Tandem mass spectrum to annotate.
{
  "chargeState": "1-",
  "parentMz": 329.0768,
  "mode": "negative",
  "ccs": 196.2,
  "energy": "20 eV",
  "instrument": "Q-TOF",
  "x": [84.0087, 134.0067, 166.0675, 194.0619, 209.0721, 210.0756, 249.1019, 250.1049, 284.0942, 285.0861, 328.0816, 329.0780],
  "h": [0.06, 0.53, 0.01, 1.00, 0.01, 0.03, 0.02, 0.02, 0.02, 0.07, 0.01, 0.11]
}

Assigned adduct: [M-H]-. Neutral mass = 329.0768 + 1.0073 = 330.0841 Da.
81 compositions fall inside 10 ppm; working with C17H15FN2O2S (+0.8 ppm; RDBE 11).
Proposed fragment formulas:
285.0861 C16H14FN2S-, loss of CO2
194.0619 C10H9FNO2-, loss of C7H5NS
134.0067 C7H4NS-, loss of C10H10FNO2
84.0087 C3H2NO2-, loss of C14H12FNS
Annotation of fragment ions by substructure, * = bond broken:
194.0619 *C(=O)NC(CO)Cc1ccc(F)cc1
134.0067 *c1snc2ccccc12
84.0087 *C(=O)NC(*)CO
Pretty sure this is c1cc(F)ccc1CC(CO)NC(=O)c1snc2ccccc12 - formula checks out as C17H15FN2O2S.
